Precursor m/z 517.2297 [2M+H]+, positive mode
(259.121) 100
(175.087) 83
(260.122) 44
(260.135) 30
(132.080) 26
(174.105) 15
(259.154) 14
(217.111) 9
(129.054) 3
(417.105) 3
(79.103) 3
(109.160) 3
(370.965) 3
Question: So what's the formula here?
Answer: C13H14N4O2
Question: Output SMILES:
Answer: N1CCc2c(NCc3noc(C)n3)cccc2C1=O
Question: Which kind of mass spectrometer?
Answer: Bruker timsTOF Pro 2
Question: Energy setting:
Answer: stepped 20/40/60 eV
Question: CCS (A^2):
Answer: 215.5
